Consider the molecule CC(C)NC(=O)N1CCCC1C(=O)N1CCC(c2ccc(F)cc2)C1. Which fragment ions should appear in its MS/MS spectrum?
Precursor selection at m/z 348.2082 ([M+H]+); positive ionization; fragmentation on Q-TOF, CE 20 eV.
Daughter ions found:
70.066, 15 "C4H8N+"
155.119, 16 "C8H15N2O+"
166.103, 5 "C10H13FN+"
183.110, 5
183.115, 11
263.156, 100 "C15H20FN2O+"
289.137, 7 "C16H18FN2O2+"
CCS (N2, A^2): 189.1
